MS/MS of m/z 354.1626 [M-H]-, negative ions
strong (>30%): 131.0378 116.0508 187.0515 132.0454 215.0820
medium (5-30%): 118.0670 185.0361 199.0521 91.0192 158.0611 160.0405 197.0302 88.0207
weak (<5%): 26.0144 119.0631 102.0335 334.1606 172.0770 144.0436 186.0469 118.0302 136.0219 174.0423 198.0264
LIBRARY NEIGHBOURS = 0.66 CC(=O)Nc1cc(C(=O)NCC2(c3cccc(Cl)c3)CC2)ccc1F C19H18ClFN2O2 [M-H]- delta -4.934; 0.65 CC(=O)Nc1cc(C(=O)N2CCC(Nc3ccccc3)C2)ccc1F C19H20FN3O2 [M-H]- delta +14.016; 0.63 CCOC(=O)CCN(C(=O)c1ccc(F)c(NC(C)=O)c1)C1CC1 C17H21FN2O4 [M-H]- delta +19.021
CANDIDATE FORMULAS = C21H26NO2P (-0.7 ppm), C20H22FN3O2 (+0.8 ppm), C11H25N5O8 (-1.2 ppm), C15H31ClNO4P (+5.5 ppm); 44 CHNOPSFCl formulas within 10 ppm
FORMULA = C20H22FN3O2
FRAGMENTS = 187.0515 C10H7N2O2-, 131.0378 C8H5NO-, 116.0508 C8H6N-
SMILES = CC(=O)Nc1cc(C(=O)NCC(C)N2CCc3ccccc32)ccc1F
INSTRUMENT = Bruker timsTOF Pro 2
COLLISION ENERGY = 60 eV
CCS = 195.8
